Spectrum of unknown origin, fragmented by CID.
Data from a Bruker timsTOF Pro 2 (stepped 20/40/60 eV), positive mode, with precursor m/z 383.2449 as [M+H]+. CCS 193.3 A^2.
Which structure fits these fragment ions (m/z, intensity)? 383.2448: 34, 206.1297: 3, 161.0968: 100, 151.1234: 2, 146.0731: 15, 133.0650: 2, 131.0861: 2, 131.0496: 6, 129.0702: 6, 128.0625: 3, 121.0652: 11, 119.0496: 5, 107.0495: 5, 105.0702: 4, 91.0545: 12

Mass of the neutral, [M+H]+ basis: 383.2449 - 1.0073 = 382.2376 Da
43 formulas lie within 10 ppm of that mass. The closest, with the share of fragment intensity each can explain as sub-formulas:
C19H31FN4O3 -1.0 ppm, 100%
C22H30N4O2 +2.0 ppm, 100%
C15H27FN10O +6.0 ppm, 100%
Equal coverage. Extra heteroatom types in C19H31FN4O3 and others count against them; C22H30N4O2 stands (+2.0 ppm, RDBE 10).
Explaining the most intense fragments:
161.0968 C11H13O+, loss of C11H18N4O
146.0731 C8H8N3+, loss of C14H23NO2
129.0702 C10H9+, loss of C12H22N4O2
121.0652 C8H9O+, loss of C14H22N4O
91.0545 C7H7+, loss of C15H24N4O2; benzyl/tropylium
Structural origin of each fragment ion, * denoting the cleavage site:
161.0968 *C(c1ccc(OC)cc1)C1CC1
129.0702 *c1ccc(C(*)C2CC2)cc1
121.0652 *C(*)c1ccc(OC)cc1
Spectrum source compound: c1cc(C(NC(=O)N2CCc3c(nc(C(C)C)n3C)C2)C2CC2)ccc1OC, C22H30N4O2.
